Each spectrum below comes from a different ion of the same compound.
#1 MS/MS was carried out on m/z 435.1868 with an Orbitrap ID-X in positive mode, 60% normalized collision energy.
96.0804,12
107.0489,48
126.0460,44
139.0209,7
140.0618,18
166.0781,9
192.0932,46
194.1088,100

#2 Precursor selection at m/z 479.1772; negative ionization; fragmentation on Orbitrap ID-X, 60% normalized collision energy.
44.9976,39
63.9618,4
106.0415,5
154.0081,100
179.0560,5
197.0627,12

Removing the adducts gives 434.1795 from 435.1868 as [M+H]+, 434.1790 from 479.1772 as [M+HCOO]-.
{"formula": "C21H27FN4O3S", "fragments": "from the [M+HCOO]- precursor, 106.0415 C5H4N3-, 63.9618 O2S-", "smiles": "CC(C)S(=O)(=O)c1ccc(CC(=O)NCC2CCN(c3ncc(F)cn3)CC2)cc1"}
